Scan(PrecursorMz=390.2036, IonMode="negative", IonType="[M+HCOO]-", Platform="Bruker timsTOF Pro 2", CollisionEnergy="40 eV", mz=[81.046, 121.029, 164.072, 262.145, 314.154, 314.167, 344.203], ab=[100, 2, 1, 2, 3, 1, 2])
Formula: C19H27N3O3
Fragments: 81.046 C4H5N2-
Smiles: COc1cc(C)c(C(C)NC(=O)CCCn2ccnc2C)cc1OC
